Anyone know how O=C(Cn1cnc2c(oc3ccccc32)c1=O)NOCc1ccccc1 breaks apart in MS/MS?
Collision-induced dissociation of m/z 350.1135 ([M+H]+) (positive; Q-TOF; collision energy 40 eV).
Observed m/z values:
mass,height,ion
91.055,0.05,C7H7+
160.040,0.29,
171.056,0.23,C10H7N2O+
187.051,0.26,C10H7N2O2+
199.050,0.07,C11H7N2O2+
200.059,1.00,C11H8N2O2+
227.046,0.71,C12H7N2O3+
259.059,0.26,C12H9N3O4+
Collision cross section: 183.6
